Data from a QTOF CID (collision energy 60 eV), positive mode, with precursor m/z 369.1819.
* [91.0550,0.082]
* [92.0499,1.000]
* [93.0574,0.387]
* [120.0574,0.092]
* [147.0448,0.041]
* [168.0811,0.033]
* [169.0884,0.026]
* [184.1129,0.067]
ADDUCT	[M+H]+
FORMULA	C21H24N2O4
FRAGMENTS	184.1129 C13H14N+, 120.0574 C8H8O+, 93.0574 C6H7N+, 92.0499 C6H6N+, 91.0550 C7H7+
NAME	1-{3,5-dimethyl-4-[(pyridin-3-yl)methoxy]benzoyl}piperidine-3-carboxylic acid
SMILES	c1c(C(=O)N2CCCC(C(=O)O)C2)cc(C)c(OCc2cccnc2)c1C
